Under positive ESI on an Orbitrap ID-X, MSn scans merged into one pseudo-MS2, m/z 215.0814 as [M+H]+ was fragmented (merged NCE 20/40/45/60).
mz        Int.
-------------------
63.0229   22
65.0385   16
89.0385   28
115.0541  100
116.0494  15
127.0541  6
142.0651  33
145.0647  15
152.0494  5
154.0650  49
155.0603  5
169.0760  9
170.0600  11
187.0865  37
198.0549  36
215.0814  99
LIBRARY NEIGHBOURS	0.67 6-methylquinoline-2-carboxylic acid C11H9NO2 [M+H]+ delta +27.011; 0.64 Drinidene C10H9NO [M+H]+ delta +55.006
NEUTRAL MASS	214.0742
CANDIDATE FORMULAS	C12H10N2O2 (-0.5 ppm), C9H14ClF3 (+2.4 ppm), C7H13F3N2S (-4.8 ppm); 4 CHNOPSFCl formulas within 5 ppm
FORMULA	C12H10N2O2
FRAGMENTS	198.0549 C12H8NO2+; 187.0865 C11H11N2O+; 154.0650 C11H8N+
SMILES	Nc1ncc(C(=O)O)cc1-c1ccccc1
